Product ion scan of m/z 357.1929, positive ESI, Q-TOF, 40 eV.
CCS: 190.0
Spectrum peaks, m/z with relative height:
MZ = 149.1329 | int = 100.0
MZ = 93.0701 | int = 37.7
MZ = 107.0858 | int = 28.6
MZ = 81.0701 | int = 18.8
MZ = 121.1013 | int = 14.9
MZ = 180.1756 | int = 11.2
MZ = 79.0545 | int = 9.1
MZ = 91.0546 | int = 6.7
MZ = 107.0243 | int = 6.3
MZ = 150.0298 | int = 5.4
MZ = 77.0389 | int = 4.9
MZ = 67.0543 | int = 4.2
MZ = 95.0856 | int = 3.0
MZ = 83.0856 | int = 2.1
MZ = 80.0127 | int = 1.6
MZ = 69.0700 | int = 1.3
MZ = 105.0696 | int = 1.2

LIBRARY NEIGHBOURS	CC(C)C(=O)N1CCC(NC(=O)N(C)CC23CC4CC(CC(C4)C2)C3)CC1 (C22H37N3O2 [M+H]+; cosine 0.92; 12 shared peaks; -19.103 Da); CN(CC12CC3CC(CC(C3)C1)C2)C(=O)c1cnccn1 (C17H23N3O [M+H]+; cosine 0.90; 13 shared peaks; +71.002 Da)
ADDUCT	[M+H]+
FORMULA	C19H24N4O3
PRECURSOR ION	C19H25N4O3+
GROUPS	amide, nitrile, pyrimidine
SMILES	CN(CC12CC3CC(CC(C3)C1)C2)C(=O)Cn1c(=O)[nH]cc(C#N)c1=O
